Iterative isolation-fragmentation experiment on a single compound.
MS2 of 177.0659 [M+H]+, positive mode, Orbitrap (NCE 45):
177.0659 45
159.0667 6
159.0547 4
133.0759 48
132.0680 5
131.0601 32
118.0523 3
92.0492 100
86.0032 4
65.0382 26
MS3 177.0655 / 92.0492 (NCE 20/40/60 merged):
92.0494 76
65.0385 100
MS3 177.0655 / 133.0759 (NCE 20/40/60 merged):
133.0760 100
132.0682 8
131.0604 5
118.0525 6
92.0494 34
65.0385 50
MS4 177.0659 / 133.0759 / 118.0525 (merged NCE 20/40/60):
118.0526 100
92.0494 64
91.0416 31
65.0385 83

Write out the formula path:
C9H9N2O2+, minus CO2 gives C8H9N2+, minus CH3 gives C7H6N2+
FORMULA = C9H8N2O2
SMILES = Cn1cnc2cc(C(=O)O)ccc21
